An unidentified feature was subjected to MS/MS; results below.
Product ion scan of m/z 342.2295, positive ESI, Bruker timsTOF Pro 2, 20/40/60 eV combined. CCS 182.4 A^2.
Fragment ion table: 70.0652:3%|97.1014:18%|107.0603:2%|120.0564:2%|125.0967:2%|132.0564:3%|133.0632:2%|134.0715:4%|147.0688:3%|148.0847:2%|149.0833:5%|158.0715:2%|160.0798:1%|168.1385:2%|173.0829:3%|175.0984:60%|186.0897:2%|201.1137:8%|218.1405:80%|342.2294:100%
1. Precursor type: [M+H]+
2. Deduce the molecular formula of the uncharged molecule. C19H27N5O
3. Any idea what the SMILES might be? Cc1cc2c(N3CCN(C(=O)CC4CCCCC4)CC3)nccn2n1
4. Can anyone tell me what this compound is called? 2-cyclohexyl-1-(4-{2-methylpyrazolo[1,5-a]pyrazin-4-yl}piperazin-1-yl)ethan-1-one
